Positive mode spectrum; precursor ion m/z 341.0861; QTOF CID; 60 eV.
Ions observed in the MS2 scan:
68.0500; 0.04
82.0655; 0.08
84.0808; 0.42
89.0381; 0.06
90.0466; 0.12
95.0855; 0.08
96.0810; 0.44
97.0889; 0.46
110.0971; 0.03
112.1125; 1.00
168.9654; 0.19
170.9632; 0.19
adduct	[M+H]+
formula	C15H21BrN2O2
smiles	c1cc(CNC(=O)N2CCCC2C(C)(C)O)ccc1Br
